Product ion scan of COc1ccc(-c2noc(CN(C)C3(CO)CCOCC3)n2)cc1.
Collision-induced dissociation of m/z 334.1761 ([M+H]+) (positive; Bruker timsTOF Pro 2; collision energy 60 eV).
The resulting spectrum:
# > 30 %
149.072 [C8H9N2O+] 77.040 [C6H5+] 122.061 [C7H8NO+] 97.065 [C6H9O+] 134.061 107.051 [C7H7O+]
# 5–30 %
92.026 [C4H2N3+] 79.054 [C6H7+]
CCS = 185.3
